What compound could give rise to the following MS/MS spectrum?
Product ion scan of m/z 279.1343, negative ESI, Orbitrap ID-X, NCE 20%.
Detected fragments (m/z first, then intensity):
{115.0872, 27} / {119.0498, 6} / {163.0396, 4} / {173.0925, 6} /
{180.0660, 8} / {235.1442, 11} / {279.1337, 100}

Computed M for [M-H]-: 279.1343 + 1.0073 = 280.1416
Against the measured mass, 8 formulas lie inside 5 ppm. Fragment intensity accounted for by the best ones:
C8H21N6O3P +1.1 ppm, 73%
C12H22F2N2OS -1.8 ppm, 73%
C14H20N2O4 -2.6 ppm, 100%
We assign C14H20N2O4, which fits the MS/MS peaks best (-2.6 ppm; RDBE = 6).
Main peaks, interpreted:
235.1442 C13H19N2O2-, loss of carbon dioxide (CO2)
180.0660 C9H10NO3-, loss of C5H9NO
173.0925 C7H13N2O3-, loss of C7H6O
119.0498 C8H7O-, loss of C6H12N2O3
115.0872 C5H11N2O-, loss of C9H8O3
Structure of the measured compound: Val-Tyr, C14H20N2O4, CC(C)C(N)C(=O)NC(Cc1ccc(O)cc1)C(=O)O.
